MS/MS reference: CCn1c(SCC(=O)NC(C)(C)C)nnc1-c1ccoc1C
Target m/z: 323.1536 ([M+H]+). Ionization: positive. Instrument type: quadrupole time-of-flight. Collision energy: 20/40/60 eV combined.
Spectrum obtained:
107.0457	15
108.0456	9
109.0291	38
163.0509	21
194.0394	13	C8H8N3OS+
250.0657	100	C11H12N3O2S+
267.0919	35	C11H15N4O2S+
323.1540	51	C15H23N4O2S+
CCS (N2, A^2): 180.1
